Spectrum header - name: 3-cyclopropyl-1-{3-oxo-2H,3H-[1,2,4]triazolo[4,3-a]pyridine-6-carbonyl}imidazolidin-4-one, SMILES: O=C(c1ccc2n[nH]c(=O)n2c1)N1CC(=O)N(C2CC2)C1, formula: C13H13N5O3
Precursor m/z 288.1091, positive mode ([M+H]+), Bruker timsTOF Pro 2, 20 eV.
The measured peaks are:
162.0305:26[C7H4N3O2+] 180.0411:3 191.0573:100[C8H7N4O2+] 219.0521:22[C9H7N4O3+] 288.1098:49[C13H14N5O3+]
Ion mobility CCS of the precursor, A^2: 175.4
